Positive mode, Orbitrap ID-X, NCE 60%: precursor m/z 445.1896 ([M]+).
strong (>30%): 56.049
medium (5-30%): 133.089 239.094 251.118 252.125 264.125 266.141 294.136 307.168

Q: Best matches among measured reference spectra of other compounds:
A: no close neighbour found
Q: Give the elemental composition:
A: C20H27N7O3S
Q: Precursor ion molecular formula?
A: C20H27N7O3S+
Q: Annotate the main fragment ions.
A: 294.136 C16H16N5O+; 266.141 C15H16N5+; 56.049 C3H6N+
Q: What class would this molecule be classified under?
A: Diazinanes / Piperazines
Q: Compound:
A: Cerdulatinib
Q: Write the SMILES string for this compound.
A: CCS(=O)(=O)N1CCN(c2ccc(Nc3ncc(C(N)=O)c(NC4CC4)n3)cc2)CC1
